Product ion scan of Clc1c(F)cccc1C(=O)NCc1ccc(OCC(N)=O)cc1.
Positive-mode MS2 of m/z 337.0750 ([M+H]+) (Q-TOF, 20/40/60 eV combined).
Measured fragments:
mz: 77.039; 107.049; 152.072; 156.985; 164.071
Rel. Int.: 3; 100; 7; 22; 98
label: C6H5+; C7H7O+; -; C7H3ClFO+; C9H10NO2+
Ion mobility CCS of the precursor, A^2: 177.4
